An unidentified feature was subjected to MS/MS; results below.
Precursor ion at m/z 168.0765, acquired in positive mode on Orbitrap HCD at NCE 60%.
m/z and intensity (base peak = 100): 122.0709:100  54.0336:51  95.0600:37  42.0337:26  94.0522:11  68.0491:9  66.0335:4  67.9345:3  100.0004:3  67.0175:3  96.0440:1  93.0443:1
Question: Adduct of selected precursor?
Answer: [M+H]+
Question: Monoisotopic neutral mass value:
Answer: 167.0695
Question: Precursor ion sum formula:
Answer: C7H10N3O2+
Question: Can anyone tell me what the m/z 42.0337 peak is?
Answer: C2H4N+
Question: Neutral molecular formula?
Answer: C7H9N3O2
Question: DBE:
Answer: 5
Question: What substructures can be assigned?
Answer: carboxylic acid, aniline nitrogen, pyrimidine
Question: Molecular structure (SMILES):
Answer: n1cnc(C)cc1NCC(=O)O
